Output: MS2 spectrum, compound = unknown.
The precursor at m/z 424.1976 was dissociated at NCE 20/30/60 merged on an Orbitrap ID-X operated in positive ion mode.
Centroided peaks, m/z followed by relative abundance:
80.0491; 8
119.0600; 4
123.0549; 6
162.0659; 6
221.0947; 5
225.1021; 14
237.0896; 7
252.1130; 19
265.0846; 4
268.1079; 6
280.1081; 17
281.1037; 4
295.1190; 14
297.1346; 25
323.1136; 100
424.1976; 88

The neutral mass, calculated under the [M+H]+ assumption, is 424.1976 - 1.0073 = 423.1903 Da.
Considering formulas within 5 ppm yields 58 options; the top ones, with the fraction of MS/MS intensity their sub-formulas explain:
C20H27F2N5OS -0.3 ppm, 100%
C14H29N7O6S +0.8 ppm, 92%
C22H25N5O4 -0.8 ppm, 100%
C15H31ClN7O3P -2.7 ppm, 91%
Tied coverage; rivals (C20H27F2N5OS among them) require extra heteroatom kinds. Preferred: C22H25N5O4, -0.8 ppm, RDBE 13.
Interpreting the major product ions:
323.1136 C17H15N4O3+, loss of C5H11NO
297.1346 C16H17N4O2+, loss of C6H9NO2
295.1190 C16H15N4O2+, loss of C6H11NO2
280.1081 C16H14N3O2+, loss of C6H12N2O2
268.1079 C15H14N3O2+, loss of C7H12N2O2
252.1130 C15H14N3O+, loss of C7H12N2O3
162.0659 C8H8N3O+, loss of C14H18N2O3
123.0549 C6H7N2O+, loss of C16H19N3O3
80.0491 C5H6N+, loss of C17H20N4O4
With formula C22H25N5O4, the structure that explains the spectrum is COc1ccc(-c2cc3nc4c(c(=O)n3[nH]2)CCN(C(=O)NCC2CCCO2)C4)cc1.
